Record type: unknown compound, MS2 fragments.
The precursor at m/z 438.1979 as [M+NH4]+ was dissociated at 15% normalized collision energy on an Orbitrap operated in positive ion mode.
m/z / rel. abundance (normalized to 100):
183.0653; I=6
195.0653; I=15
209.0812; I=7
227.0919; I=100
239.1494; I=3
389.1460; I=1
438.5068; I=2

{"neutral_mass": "420.1632", "precursor_ion": "C18H32NO11+", "formula": "C18H28O11", "class": "Carbohydrates and carbohydrate conjugates", "smiles": "COC(=O)C1=COC(OC2OC(CO)C(O)C(O)C2O)C2C(C)OC(OC)CC12", "reported_from": "Cornus officinalis, Sarracenia purpurea, Sarracenia alata"}
